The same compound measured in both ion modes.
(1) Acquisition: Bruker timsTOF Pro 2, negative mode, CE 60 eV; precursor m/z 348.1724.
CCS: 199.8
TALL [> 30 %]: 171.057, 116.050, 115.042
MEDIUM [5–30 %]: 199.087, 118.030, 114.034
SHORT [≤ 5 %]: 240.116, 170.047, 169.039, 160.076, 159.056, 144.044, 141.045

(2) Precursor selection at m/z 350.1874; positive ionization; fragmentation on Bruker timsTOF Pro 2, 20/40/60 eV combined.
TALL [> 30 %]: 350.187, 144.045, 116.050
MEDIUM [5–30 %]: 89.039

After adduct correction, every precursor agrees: 349.1797 from 348.1724 as [M-H]-, 349.1801 from 350.1874 as [M+H]+.
{"formula": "C21H23N3O2", "fragments": "from the [M-H]- precursor, 199.087 C12H11N2O-, 171.057 C10H7N2O-, 116.050 C8H6N-, 115.042 C8H5N-, 114.034 C8H4N-", "smiles": "COc1ccccc1N1CCC(CNC(=O)c2ccc3cc[nH]c3c2)C1"}
